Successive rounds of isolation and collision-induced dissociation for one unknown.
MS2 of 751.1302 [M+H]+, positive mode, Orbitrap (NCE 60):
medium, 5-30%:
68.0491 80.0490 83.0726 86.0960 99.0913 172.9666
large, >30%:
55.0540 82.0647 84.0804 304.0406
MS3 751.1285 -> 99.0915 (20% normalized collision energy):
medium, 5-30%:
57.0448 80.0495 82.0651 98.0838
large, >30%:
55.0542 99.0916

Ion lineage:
C33H32Cl2F3N6O3S2+ -(C28H21Cl2F3N4O3S2)-> C5H11N2+
formula: C33H31Cl2F3N6O3S2
smiles: O=C(NN1CCCCC1)c1nn(-c2ccc(Cl)cc2Cl)c(-c2ccc(C#Cc3ccc(C(F)(F)F)cc3)s2)c1CNS(=O)(=O)N1CCCC1
name: CB1-IN-1
